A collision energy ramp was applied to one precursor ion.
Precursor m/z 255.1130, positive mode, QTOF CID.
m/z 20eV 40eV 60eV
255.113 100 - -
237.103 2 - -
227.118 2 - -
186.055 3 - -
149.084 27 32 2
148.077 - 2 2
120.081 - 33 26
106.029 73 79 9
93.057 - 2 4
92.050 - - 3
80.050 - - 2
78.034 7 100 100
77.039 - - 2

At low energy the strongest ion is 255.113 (C15H15N2O2+), but at high energy 78.034 (C5H4N+) outgrows it.
How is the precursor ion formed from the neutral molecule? [M+H-CH3OH]+. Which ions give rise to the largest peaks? 149.084 C9H11NO+, 120.081 C8H10N+, 106.029 C6H4NO+, 78.034 C5H4N+. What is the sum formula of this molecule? C16H18N2O3. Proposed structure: COCc1ccc(C2CCCN2C(=O)c2cccnc2)o1.
